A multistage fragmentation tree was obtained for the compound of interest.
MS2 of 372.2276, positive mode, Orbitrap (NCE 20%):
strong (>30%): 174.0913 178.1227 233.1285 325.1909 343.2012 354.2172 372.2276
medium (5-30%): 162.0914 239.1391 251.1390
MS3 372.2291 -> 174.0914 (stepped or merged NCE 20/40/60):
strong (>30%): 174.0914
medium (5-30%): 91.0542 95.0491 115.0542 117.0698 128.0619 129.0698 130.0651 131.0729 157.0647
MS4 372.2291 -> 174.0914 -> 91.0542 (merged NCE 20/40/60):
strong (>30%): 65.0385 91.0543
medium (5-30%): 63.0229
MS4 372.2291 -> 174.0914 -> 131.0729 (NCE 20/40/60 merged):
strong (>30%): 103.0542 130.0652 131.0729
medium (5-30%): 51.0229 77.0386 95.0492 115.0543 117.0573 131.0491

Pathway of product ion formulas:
C21H30N3O3+ -(C10H18N2O2)-> C11H12NO+ -(C4H5NO)-> C7H7+
C21H30N3O3+ -(C10H18N2O2)-> C11H12NO+ -(C2H3O)-> C9H9N+
Adduct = [M+H]+
Formula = C21H29N3O3
Smiles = CC(=O)NCC12CC(C(=O)NCCc3ccccc3)(C1)C1(CCNCC1)O2
